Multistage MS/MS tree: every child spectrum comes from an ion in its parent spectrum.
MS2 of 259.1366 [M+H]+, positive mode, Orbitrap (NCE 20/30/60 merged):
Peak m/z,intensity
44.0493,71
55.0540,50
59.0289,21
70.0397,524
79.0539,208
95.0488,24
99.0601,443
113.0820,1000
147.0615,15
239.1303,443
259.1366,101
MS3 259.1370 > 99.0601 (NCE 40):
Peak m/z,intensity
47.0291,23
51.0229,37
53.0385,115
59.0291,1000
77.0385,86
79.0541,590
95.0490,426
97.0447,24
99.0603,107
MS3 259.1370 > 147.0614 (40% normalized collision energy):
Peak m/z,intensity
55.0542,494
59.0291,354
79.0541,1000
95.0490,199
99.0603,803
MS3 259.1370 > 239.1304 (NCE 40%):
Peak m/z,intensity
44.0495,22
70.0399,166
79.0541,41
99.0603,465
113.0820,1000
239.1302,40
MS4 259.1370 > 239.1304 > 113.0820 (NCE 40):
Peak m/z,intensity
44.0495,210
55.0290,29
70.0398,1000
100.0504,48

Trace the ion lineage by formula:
C11H17F2N4O+ -(C5H9FN4O)-> C6H8F+
C11H17F2N4O+ -(C4H8N4)-> C7H9F2O+
C11H17F2N4O+ -(FH)-> C11H16FN4O+ -(C7H7FO)-> C4H9N4+
Empirical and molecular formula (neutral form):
C11H16F2N4O
Candidate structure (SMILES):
CN(Cc1ncn[nH]1)C(=O)C1CCC(F)(F)CC1
